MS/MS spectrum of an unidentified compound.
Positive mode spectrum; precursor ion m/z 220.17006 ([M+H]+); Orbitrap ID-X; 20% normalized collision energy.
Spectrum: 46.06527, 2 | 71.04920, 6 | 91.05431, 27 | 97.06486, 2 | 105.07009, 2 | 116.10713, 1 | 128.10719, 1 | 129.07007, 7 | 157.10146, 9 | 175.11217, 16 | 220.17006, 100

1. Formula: C14H21NO
2. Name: Zylofuramine
3. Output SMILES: CCNC(Cc1ccccc1)C1CCCO1
